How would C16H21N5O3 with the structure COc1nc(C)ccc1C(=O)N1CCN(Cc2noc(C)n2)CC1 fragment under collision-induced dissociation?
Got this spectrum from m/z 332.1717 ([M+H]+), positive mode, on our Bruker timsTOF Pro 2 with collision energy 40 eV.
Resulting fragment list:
(92.050) 96
(94.066) 41
(120.045) 94
(150.056) 1000
CCS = 182.3
